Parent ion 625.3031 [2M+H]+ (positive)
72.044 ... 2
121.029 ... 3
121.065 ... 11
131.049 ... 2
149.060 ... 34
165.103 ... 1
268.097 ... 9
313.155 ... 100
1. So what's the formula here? C18H20N2O3
2. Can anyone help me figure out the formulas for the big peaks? 313.155 C18H21N2O3+; 149.060 C9H9O2+; 121.065 C8H9O+
3. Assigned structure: C(=O)(c1ccc(NC(=O)c2ccccc2OCC)cc1)N(C)C
4. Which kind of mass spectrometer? Bruker timsTOF Pro 2
5. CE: 20/40/60 eV combined
6. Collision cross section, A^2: 246.1
